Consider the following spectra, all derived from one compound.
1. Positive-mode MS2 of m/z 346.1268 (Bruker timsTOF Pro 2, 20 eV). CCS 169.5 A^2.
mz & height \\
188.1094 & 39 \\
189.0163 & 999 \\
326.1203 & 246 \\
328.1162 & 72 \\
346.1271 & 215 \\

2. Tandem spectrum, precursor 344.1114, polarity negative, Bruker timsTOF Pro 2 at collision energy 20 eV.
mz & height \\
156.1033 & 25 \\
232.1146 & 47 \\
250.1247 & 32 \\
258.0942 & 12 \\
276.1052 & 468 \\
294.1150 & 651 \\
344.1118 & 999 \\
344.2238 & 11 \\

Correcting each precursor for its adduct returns 345.1195 from 346.1268 as [M+H]+; 345.1187 from 344.1114 as [M-H]-.
Deduce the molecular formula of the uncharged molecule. C16H18F3NO4
Fragment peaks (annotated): from the [M-H]- precursor, 294.1150 C15H17FNO4-; 250.1247 C14H17FNO2-; 232.1146 C14H15FNO-
Top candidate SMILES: O=C(O)CCC1CCCN(C(=O)c2ccc(F)cc2OC(F)F)C1
